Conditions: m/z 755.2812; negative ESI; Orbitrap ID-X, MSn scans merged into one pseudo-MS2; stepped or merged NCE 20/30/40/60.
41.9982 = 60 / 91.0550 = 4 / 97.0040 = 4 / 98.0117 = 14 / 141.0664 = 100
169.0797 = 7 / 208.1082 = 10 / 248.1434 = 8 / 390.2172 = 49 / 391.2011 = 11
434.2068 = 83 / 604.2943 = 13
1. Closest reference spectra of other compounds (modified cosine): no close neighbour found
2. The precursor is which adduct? [M+Cl]-
3. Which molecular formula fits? C37H48N6O5S2
4. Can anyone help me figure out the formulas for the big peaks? 91.0550 C7H7-, 41.9982 CNO-
5. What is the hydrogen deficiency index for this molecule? 17
6. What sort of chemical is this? Carboxylic acids and derivatives / Amino acids, peptides, and analogues
7. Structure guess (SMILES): CC(C)c1nc(CN(C)C(=O)NC(C(=O)NC(Cc2ccccc2)CC(O)C(Cc2ccccc2)NC(=O)OCc2cncs2)C(C)C)cs1
8. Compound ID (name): ritonavir
